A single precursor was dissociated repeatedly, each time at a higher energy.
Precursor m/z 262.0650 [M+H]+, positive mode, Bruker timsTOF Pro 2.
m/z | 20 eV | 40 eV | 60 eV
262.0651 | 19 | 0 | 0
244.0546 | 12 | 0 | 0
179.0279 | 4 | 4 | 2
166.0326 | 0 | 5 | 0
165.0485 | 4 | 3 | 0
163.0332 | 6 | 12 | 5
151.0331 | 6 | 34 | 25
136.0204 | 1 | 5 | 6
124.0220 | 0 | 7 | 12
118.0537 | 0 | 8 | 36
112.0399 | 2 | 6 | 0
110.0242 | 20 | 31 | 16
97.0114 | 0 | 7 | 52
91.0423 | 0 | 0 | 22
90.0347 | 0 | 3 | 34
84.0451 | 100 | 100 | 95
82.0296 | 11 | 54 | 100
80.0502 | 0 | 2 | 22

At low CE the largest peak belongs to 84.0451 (C4H6NO+); by high CE, 82.0296 (C4H4NO+) is largest.
Identify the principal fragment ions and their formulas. 244.0546 C12H10N3OS+, 163.0332 C8H7N2S+, 151.0331 C7H7N2S+, 124.0220 C6H6NS+, 110.0242 C5H4NO2+, 84.0451 C4H6NO+, 82.0296 C4H4NO+. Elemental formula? C12H11N3O2S. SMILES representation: Cc1cc(C(=O)Nc2sc(C)c(C)c2C#N)on1.
